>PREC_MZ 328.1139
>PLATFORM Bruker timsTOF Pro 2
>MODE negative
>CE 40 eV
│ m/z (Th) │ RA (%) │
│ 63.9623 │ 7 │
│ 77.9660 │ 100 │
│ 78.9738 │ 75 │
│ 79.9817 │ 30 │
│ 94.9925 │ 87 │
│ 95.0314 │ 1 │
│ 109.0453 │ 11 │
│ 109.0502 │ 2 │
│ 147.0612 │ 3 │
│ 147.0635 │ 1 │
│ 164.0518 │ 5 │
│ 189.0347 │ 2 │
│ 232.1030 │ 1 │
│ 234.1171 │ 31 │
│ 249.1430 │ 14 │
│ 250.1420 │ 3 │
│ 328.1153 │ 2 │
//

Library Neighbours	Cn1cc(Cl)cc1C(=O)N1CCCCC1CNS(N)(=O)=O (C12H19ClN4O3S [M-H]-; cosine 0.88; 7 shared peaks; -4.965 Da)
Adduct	[M-H]-
Neutral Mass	329.1209
Candidate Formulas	C14H20FN3O3S (+0.7 ppm), C11H25Cl2N5S (+1.2 ppm), C15H13F2N7 (+3.4 ppm), C12H17F2N7S (-6.8 ppm); 51 CHNOPSFCl formulas within 10 ppm
Formula	C14H20FN3O3S
Fragments	249.1430 C14H18FN2O-, 234.1171 C13H15FN2O-, 109.0453 C7H6F-, 94.9925 H3N2O2S-, 79.9817 H2NO2S-, 78.9738 HNO2S-, 77.9660 NO2S-, 63.9623 O2S-
Smiles	C1CN(S(N)(=O)=O)CCC1C(=O)N(C)Cc1cccc(F)c1
